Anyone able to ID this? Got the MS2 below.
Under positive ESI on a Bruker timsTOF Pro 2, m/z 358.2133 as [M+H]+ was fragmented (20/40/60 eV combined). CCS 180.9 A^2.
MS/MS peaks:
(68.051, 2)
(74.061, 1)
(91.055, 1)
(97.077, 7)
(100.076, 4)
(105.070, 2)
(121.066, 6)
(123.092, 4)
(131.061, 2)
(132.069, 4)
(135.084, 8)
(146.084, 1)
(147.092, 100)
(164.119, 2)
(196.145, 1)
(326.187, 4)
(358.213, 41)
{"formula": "C20H27N3O3", "smiles": "COc1cccc(CCC(=O)N2CC(OC)CC2c2nc(C)c(C)[nH]2)c1", "name": "1-[(2S,4R)-2-(4,5-dimethyl-1H-imidazol-2-yl)-4-methoxypyrrolidin-1-yl]-3-(3-methoxyphenyl)propan-1-one"}
